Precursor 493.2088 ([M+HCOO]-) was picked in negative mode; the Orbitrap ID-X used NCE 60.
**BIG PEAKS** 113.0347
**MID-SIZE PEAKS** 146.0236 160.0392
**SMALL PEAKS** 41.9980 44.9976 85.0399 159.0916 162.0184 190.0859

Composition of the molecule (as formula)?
C25H28N4O4
What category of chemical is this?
Organic acids and derivatives / Carboxylic acids and derivatives
Any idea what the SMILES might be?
COc1ccc(OC)c2c1cc(C(=O)NC(C)C(=O)NCCc1c[nH]c3ccccc13)n2C
